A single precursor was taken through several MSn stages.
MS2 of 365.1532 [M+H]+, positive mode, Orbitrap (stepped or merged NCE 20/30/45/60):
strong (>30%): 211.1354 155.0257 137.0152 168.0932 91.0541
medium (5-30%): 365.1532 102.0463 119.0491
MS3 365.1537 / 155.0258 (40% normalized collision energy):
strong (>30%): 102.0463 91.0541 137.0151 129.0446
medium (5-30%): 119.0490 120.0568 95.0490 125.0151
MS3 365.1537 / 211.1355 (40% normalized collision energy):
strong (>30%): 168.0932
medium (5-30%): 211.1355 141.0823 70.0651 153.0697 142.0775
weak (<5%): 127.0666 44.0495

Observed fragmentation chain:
C18H23ClFN4O+, minus C10H15FN4 gives C8H8ClO+
C18H23ClFN4O+, minus C8H7ClO gives C10H16FN4+
{"formula": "C18H22ClFN4O", "smiles": "CCc1ncnc(N2CCN(C(CO)c3ccc(Cl)cc3)CC2)c1F"}
